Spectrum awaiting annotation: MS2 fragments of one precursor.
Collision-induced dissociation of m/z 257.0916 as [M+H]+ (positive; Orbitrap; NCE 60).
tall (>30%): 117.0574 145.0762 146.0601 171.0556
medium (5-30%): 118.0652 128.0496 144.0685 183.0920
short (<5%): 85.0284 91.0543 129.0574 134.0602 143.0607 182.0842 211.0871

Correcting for [M+H]+, the parent compound comes out at 257.0916 - 1.0073 = 256.0843 Da.
Against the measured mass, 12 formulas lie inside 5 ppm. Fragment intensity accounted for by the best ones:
C9H13ClN6O +1.5 ppm, 91%
C14H12N2O3 -1.8 ppm, 100%
C8H13N6O2P +2.2 ppm, 99%
C7H9FN8O2 +4.2 ppm, 99%
No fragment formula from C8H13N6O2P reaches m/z 211.0871, yet C14H12N2O3 explains it as C13H11N2O+.
The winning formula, C14H12N2O3, shows a -1.8 ppm deviation and RDBE 10.
Top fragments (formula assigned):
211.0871 C13H11N2O+, loss of formic acid (or H2O + CO) (CH2O2)
183.0920 C12H11N2+, loss of C2H2O3
171.0556 C10H7N2O+, loss of C4H6O2
145.0762 C9H9N2+, loss of C5H4O3
144.0685 C9H8N2+, loss of C5H5O3
129.0574 C9H7N+, loss of C5H6NO3
128.0496 C9H6N+, loss of C5H7NO3
Fragment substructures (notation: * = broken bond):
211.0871 *C1CC1C(=O)Nc1ccc2ncccc2c1
171.0556 *C(=O)Nc1ccc2ncccc2c1
145.0762 *Nc1ccc2ncccc2c1
144.0685 *Nc1ccc2ncccc2c1
Identified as OC(=O)C1CC1C(=O)Nc1ccc2ncccc2c1 (molecular formula C14H12N2O3).
Spatial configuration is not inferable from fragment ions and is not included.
